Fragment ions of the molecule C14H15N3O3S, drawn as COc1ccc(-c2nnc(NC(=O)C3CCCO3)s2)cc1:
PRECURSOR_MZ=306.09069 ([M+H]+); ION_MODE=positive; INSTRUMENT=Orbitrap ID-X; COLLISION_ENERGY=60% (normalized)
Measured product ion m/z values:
n	m/z	intensity	label
1	43.02910	17
2	71.04906	100	C4H7O+
3	75.00108	86
4	133.05225	99
5	134.06003	84
6	149.07100	23
7	166.03226	60
8	208.05418	90	C9H10N3OS+
